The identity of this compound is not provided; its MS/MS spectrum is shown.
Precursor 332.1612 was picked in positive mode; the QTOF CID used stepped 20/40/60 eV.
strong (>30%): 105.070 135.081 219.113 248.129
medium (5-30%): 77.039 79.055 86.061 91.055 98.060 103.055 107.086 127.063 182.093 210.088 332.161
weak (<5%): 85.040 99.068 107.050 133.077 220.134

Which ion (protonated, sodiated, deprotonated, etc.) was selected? [M+H]+
MolecularFormula: C17H21N3O4
Top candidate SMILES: Cc1nnc(C2COCCN2C(=O)COc2ccc(CC)cc2)o1
Putative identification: 2-(4-ethylphenoxy)-1-[3-(5-methyl-1,3,4-oxadiazol-2-yl)morpholin-4-yl]ethan-1-one
